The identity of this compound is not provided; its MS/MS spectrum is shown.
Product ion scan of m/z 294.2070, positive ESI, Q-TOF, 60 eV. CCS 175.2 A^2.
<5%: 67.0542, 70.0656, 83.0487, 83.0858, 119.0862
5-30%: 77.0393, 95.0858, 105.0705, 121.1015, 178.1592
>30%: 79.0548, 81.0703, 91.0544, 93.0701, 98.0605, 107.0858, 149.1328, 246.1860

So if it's [M+H]+, the molecule itself is 294.2070 - 1.0073 = 293.1997 Da.
Considering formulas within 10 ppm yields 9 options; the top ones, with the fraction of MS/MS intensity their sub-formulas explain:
C17H27NO3 +2.1 ppm, 95%
C11H28N5O2P +5.7 ppm, 45%
C15H24FN5 -6.3 ppm, 72%
C10H24FN7O2 +7.4 ppm, 45%
Best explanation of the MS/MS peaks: C17H27NO3 (+2.1 ppm, RDBE 5).
Diagnostic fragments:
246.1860 C16H24NO+, loss of CH4O2
149.1328 C11H17+, loss of C6H11NO3
107.0858 C8H11+, loss of C9H17NO3
98.0605 C5H8NO+, loss of C12H20O2
93.0701 C7H9+, loss of C10H19NO3
81.0703 C6H9+, loss of C11H19NO3
79.0548 C6H7+, loss of C11H21NO3
Suggested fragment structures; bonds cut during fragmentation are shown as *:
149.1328 *CC1C2CC3CC(C2)CC1C3
Record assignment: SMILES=O=C(NCC1C2CC3CC(C2)CC1C3)C1(O)CCOCC1; formula=C17H27NO3
